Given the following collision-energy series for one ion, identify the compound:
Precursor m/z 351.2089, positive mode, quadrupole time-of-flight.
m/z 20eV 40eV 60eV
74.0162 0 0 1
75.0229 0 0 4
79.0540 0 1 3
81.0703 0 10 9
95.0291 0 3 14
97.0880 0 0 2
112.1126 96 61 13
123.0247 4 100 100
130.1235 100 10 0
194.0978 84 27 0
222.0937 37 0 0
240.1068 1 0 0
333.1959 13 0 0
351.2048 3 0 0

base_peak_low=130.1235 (C7H16NO+); base_peak_high=123.0247 (C7H4FO+)
1. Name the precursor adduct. [M+H]+
2. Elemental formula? C19H27FN2O3
3. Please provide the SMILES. CC(C)C(NC(=O)c1ccccc1F)C(=O)N(C)CC1(O)CCCC1
